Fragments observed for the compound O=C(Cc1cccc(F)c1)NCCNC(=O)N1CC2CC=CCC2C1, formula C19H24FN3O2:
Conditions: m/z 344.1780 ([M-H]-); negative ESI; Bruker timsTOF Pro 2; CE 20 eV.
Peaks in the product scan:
(109.046,696);(221.073,1000);(234.126,394);(344.177,397)
Collision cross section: 182.8
